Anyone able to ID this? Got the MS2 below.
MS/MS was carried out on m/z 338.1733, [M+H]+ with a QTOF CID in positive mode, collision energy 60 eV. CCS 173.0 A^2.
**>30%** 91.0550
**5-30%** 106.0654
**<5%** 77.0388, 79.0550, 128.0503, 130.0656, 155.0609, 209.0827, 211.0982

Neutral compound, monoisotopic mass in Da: 337.1651. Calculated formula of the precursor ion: C17H20N7O+. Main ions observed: 91.0550 C7H7+; 79.0550 C6H7+. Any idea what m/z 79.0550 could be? C6H7+. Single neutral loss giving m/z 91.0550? C10H13N7O. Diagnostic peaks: 91.0550 = benzyl/tropylium. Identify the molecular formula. C17H19N7O. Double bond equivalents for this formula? 12. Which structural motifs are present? lactam, benzene ring, pyrimidine. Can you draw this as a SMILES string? CN1CC(CNc2ncnc3c2nnn3Cc2ccccc2)CC1=O.
